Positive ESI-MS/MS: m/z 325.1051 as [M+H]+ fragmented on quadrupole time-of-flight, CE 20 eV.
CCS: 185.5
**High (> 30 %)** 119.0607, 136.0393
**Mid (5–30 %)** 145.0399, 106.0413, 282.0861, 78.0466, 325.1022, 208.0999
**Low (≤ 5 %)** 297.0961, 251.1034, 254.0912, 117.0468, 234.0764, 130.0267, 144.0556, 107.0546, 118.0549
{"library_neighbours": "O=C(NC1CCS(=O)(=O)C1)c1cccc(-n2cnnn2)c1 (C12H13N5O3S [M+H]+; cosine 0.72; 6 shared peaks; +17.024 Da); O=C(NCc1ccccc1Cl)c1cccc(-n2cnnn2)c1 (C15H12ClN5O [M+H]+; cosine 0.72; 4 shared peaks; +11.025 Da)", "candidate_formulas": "C10H21ClF3N2O2P (-0.9 ppm), C12H21O8P (+1.3 ppm), C15H12N6O3 (+2.3 ppm), C11H17FN2O8 (+2.9 ppm), C17H18F2O2S (-5.3 ppm); 74 CHNOPSFCl formulas within 10 ppm", "formula": "C15H12N6O3", "fragments": "145.0399 C8H5N2O+, 136.0393 C7H6NO2+, 119.0607 C7H7N2+, 78.0466 C6H6+", "smiles": "O=C(NCc1ccc([N+](=O)[O-])cc1)c1cccc(-n2cnnn2)c1"}
